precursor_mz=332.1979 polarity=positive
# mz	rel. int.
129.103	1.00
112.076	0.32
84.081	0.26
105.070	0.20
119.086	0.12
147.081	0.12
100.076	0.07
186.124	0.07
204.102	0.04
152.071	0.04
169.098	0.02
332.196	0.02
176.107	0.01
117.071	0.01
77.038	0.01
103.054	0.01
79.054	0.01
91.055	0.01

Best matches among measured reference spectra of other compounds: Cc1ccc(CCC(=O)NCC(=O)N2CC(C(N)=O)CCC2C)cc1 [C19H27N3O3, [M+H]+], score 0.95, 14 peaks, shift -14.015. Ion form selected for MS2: [M+H]+. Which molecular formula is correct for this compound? C18H25N3O3. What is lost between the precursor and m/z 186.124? C10H10O. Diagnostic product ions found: 84.081 = tetrahydropyridinium (piperidine type). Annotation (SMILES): Cc1ccc(CCC(=O)NCC(=O)N2CCCC(C(N)=O)C2)cc1. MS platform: Bruker timsTOF Pro 2. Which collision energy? 20/40/60 eV combined. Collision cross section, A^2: 175.1.
